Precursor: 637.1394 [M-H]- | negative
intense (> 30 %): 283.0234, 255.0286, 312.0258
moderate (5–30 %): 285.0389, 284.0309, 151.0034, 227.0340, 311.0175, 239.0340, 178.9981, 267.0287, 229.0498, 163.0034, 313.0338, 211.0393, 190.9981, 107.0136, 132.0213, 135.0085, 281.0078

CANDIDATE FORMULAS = C30H32ClN6O2PS2 (+2.0 ppm), C28H30O17 (-2.5 ppm), C31H33Cl2FO9 (-3.0 ppm); 591 CHNOPSFCl formulas within 5 ppm
FORMULA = C28H30O17
PRECURSOR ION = C28H29O17-
RDBE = 14
SMILES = O=c1c(OC2OC(CO)C(O)C(O)C2OC2OC(CO)C(O)C(O)C2O)c(-c2ccc(O)cc2)oc2cc3c(c(O)c12)OCO3
INSTRUMENT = Orbitrap ID-X
COLLISION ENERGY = 60% (normalized)
